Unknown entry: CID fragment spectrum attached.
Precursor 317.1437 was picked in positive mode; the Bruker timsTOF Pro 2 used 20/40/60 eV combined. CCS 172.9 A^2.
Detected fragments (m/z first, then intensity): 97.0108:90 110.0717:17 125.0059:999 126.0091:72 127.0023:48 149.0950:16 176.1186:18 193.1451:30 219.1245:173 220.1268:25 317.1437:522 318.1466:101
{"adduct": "[M+H]+", "formula": "C16H20N4OS", "name": "1-(3-methylthiophene-2-carbonyl)-4-{5H,6H,7H-pyrrolo[2,1-c][1,2,4]triazol-3-yl}piperidine", "smiles": "C1CCn2c1nnc2C1CCN(C(=O)c2sccc2C)CC1"}
